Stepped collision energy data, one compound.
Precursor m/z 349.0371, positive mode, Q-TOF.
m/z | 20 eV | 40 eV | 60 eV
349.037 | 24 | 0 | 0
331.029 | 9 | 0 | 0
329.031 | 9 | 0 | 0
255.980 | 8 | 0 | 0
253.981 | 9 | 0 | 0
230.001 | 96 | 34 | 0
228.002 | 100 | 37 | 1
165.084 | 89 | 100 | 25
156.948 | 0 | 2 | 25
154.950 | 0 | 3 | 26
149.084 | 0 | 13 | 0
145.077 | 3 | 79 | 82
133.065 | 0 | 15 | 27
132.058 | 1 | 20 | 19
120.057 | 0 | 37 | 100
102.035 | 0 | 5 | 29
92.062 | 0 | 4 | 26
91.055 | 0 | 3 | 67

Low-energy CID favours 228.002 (C9H11BrNO+), whereas high-energy CID favours 120.057 (C8H8O+).
1. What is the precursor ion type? [M+H]+
2. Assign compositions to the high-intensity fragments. 228.002 C9H11BrNO+, 165.084 C6H11F2N2O+, 149.084 C9H11NO+, 145.077 C6H10FN2O+, 133.065 C9H9O+, 120.057 C8H8O+, 102.035 C4H5FNO+, 92.062 C7H8+
3. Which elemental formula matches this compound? C13H15BrF2N2O2
4. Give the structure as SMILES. CC(F)(F)CNC(=O)N1CCOc2cc(Br)ccc2C1
